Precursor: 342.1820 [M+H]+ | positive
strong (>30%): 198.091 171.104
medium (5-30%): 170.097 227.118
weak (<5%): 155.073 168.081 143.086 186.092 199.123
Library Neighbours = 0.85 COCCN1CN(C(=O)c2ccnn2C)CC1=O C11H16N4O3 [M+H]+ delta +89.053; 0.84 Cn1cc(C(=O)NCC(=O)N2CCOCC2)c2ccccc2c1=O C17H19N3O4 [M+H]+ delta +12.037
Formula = C19H23N3O3
Smiles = C1COCCN1C(=O)CNC(=O)c1c(C)c(CC)nc2ccccc12
Instrument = Orbitrap ID-X
Collision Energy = 60% (normalized)
